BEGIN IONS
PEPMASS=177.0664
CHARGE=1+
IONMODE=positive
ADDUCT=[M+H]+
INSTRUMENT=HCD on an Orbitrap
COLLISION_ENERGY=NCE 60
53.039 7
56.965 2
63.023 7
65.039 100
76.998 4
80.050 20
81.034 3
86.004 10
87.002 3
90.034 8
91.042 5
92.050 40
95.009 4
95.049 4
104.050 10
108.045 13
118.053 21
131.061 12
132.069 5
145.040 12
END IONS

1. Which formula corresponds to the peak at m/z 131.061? C8H7N2+
2. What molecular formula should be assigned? C9H8N2O2
3. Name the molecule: 3-Methyl-1H-indazole-5-carboxylic acid
4. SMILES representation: Cc1[nH]nc2ccc(C(=O)O)cc12
